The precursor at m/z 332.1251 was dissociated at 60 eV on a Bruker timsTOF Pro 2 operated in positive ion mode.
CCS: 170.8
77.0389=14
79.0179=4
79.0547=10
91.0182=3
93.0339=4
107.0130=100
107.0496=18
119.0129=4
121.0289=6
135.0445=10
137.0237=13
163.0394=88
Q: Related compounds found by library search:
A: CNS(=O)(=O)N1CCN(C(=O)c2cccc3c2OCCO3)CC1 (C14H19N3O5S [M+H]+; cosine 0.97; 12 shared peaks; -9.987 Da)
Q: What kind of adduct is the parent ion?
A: [M+H]+
Q: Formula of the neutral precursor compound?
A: C16H17N3O5
Q: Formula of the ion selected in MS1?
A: C16H18N3O5+
Q: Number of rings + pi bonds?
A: 10
Q: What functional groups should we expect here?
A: amide, benzene ring, morpholine
Q: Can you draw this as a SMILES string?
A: Cc1nnc(C2COCCN2C(=O)c2cccc3c2OCCO3)o1
